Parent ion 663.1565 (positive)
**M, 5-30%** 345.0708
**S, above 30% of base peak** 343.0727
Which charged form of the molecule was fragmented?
[2M+Na]+
Deduce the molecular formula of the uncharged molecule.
C15H16N2O4S
Degree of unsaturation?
9
MS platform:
Bruker timsTOF Pro 2
CE:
20 eV
CCS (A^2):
246.9
